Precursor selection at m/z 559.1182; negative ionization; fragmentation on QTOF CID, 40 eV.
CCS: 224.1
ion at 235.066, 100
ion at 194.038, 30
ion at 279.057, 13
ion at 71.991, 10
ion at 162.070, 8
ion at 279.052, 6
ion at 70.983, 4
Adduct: [2M-H]-
Formula: C11H12N4O3S
Fragments: 235.066 C10H11N4OS-
Groups: carboxylic acid; amide; pyrazole; thiazole
Smiles: Cc1cc(C(=O)NCc2nc(C(=O)O)cs2)n(C)n1
